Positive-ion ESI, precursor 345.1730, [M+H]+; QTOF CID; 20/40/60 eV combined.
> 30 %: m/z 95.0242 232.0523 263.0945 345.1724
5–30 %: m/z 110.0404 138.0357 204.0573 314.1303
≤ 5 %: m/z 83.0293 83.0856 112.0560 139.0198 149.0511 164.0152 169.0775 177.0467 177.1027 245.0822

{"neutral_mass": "344.1649", "formula": "C18H21FN4O2", "fragments": "314.1303 C17H17FN3O2+; 263.0945 C12H12FN4O2+; 232.0523 C11H7FN3O2+; 204.0573 C10H7FN3O+; 169.0775 C8H10FN2O+; 138.0357 C7H5FNO+; 110.0404 C6H5FN+; 95.0242 C4H3N2O+", "smiles": "CNC(=O)c1cc(NC(=O)c2cnn(C3CCCCC3)c2)ccc1F"}
